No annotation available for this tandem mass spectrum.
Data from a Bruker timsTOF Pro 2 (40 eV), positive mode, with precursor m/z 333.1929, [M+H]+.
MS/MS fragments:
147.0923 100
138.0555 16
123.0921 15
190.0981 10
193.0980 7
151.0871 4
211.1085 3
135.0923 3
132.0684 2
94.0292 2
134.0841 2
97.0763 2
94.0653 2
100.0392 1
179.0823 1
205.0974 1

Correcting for [M+H]+, the parent compound comes out at 333.1929 - 1.0073 = 332.1856 Da.
25 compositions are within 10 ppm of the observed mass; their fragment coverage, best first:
C17H24N4O3 +2.4 ppm, 99%
C11H25N8O2P +5.5 ppm, 91%
C10H21FN10O2 +7.0 ppm, 91%
C10H24N10OS +0.3 ppm, 83%
Note: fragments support C17H24N4O3 best. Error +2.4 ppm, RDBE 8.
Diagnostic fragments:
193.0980 C10H13N2O2+, loss of C7H12N2O
190.0981 C10H12N3O+, loss of C7H13NO2
147.0923 C9H11N2+, loss of C8H14N2O3
138.0555 C7H8NO2+, loss of C10H17N3O
123.0921 C7H11N2+, loss of C10H14N2O3
Possible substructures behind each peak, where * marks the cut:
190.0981 *C(=O)N1CC(*)CC1c1nc(C)c(C)[nH]1
138.0555 *C(=O)c1cc(C(C)C)on1
123.0921 *CC(*)c1nc(C)c(C)[nH]1
Our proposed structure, COC1CC(c2nc(C)c(C)[nH]2)N(C(=O)c2cc(C(C)C)on2)C1, matches the formula C17H24N4O3.
